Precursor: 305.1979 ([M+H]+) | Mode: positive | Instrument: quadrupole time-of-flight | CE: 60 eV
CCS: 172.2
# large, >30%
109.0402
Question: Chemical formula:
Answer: C16H24N4O2
Question: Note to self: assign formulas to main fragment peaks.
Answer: 109.0402 C5H5N2O+
Question: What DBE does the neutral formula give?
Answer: 7
Question: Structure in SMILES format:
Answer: c1(C)cc(CN(C)C(=O)c2cc(C)n(C(CC)CC)n2)no1
